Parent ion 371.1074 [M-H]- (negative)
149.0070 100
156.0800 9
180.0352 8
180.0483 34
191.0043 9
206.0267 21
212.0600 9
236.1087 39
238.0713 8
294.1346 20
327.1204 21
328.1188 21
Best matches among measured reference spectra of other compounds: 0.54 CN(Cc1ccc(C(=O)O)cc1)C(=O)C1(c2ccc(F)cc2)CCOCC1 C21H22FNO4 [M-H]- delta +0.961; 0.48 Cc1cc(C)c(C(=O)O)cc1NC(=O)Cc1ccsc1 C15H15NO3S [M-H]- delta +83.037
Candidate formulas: C19H20N2O4S (+0.8 ppm), C14H20F4N2O3S (+4.3 ppm), C11H19ClF2N6O4 (+6.0 ppm), C11H18F6N2O5 (+7.2 ppm), C11H17ClN10O3 (-7.2 ppm); 125 CHNOPSFCl formulas within 10 ppm
Neutral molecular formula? C19H20N2O4S
Report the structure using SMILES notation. CN(Cc1ccc(C(=O)O)cc1)C(=O)C1CC(=O)N(C)C1c1cccs1
Instrument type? Bruker timsTOF Pro 2
Which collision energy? 40 eV
CCS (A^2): 211.5
